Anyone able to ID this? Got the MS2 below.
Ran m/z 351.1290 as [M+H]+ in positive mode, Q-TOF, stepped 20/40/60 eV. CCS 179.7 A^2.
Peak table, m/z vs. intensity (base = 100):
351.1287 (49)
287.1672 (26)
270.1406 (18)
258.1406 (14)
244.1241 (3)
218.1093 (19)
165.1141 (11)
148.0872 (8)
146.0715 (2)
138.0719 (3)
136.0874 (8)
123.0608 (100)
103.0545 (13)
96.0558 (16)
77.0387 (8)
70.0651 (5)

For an [M+H]+ ion, the uncharged species has mass 351.1290 - 1.0073 = 350.1217 Da.
Considering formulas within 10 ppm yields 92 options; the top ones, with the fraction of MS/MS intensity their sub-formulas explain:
C16H19FN4O2S +1.3 ppm, 100%
C13H20F2N4O3S -2.0 ppm, 92%
C15H21ClF2N2O3 +2.4 ppm, 90%
C14H24FN2O3PS -3.4 ppm, 100%
C15H24ClFN2O2S -3.9 ppm, 100%
Result: C16H19FN4O2S (+1.3 ppm, RDBE 9). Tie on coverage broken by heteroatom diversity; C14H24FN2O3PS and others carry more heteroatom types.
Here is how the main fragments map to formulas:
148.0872 C8H10N3+, loss of C8H10FNO2S
136.0874 C7H10N3+, loss of C9H10FNO2S
123.0608 C8H8F+, loss of C8H12N4O2S
103.0545 C8H7+, loss of C8H13FN4O2S
96.0558 C4H6N3+, loss of C12H14FNO2S
77.0387 C6H5+, loss of C10H15FN4O2S; phenyl
70.0651 C4H8N+, loss of C12H12FN3O2S; pyrrolinium (proline/pyrrolidine immonium)
Annotation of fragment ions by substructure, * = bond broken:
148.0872 *c1ccc(C2CCCN2)nn1
123.0608 *Cc1ccc(C)cc1F
103.0545 *Cc1ccc(C)cc1*
96.0558 *Nc1ccc(*)nn1
Conclusion: 1-(2-fluoro-4-methylphenyl)-N-[6-(pyrrolidin-2-yl)pyridazin-3-yl]methanesulfonamide, C16H19FN4O2S, S(=O)(=O)(Cc1ccc(C)cc1F)Nc1ccc(C2CCCN2)nn1.
